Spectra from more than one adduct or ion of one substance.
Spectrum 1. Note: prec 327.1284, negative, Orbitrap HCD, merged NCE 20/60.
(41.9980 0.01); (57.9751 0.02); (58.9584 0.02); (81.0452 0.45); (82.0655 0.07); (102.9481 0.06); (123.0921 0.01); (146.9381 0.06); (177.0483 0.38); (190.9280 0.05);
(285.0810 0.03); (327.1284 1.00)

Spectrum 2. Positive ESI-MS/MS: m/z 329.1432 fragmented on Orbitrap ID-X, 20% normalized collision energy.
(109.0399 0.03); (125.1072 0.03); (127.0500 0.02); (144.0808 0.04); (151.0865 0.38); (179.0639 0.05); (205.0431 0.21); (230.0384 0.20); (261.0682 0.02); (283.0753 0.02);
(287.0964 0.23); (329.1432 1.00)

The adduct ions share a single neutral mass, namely 328.1357 from 327.1284 as [M-H]-; 328.1359 from 329.1432 as [M+H]+.
Q: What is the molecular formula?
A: C17H20N4OS
Q: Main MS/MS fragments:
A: from the [M+H]+ precursor, 287.0964 C14H15N4OS+, 205.0431 C10H9N2OS+, 179.0639 C9H11N2S+, 151.0865 C8H11N2O+, 125.1072 C7H13N2+
Q: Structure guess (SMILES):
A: Cc1cc(C(=O)Nc2nc3c(C)ccc(C)c3s2)n(C(C)C)n1
